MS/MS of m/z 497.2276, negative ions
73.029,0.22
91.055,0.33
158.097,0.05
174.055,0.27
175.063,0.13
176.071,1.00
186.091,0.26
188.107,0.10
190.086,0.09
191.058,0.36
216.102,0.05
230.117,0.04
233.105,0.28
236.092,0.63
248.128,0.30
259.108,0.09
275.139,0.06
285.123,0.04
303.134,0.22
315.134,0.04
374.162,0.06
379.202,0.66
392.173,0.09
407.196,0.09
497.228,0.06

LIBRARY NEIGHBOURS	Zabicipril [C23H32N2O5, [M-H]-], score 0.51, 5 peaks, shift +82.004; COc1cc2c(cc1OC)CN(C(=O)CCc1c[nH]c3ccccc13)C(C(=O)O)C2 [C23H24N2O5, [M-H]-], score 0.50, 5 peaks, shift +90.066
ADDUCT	[M-H]-
FORMULA	C27H34N2O7
CLASS	Carboxylic acids and derivatives / Amino acids, peptides, and analogues
SMILES	CCOC(=O)C(CCc1ccccc1)NC(C)C(=O)N1Cc2cc(OC)c(OC)cc2CC1C(=O)O
NAME	Moexipril
INSTRUMENT	Orbitrap ID-X
COLLISION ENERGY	NCE 30%
